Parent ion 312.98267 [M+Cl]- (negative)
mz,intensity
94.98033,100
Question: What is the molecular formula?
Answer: C6H14O8S2
Question: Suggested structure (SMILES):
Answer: CS(=O)(=O)OCC(O)C(O)COS(C)(=O)=O
Question: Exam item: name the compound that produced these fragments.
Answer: Treosulfan
Question: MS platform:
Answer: Orbitrap ID-X
Question: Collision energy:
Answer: NCE 15%
